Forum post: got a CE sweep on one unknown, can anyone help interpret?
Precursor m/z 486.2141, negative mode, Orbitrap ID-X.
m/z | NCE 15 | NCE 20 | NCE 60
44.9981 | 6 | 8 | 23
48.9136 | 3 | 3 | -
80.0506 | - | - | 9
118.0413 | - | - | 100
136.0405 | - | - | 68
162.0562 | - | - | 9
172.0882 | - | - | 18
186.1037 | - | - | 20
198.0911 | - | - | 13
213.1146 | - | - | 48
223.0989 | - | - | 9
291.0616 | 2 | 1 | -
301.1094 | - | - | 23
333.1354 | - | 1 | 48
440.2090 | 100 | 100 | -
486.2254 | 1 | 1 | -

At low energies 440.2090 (C26H26N5O2-) dominates the spectrum; 118.0413 (C6H4N3-) does so at high energies.
ADDUCT	[M+HCOO]-
FORMULA	C26H27N5O2
SMILES	c1cccc(C(=O)N2CCCC3(C2)Nc2cccnc2N=C3NCc2ccccc2)c1OC
